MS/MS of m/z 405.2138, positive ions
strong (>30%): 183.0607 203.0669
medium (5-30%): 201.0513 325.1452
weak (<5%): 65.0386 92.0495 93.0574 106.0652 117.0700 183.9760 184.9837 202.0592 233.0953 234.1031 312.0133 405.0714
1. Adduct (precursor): [M+H]+
2. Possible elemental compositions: C26H26F2N2 (+0.3 ppm), C13H25F5N8O (-1.5 ppm), C21H24N8O (-1.9 ppm), C23H27F3N2O (-2.5 ppm), C15H29ClN8O3 (+3.5 ppm); 46 CHNOPSFCl formulas within 5 ppm
3. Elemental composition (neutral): C26H26F2N2
4. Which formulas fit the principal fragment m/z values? 203.0669 C13H9F2+, 201.0513 C13H7F2+, 183.0607 C13H8F+
5. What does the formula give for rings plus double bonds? 14
6. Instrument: Orbitrap ID-X
7. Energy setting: NCE 60
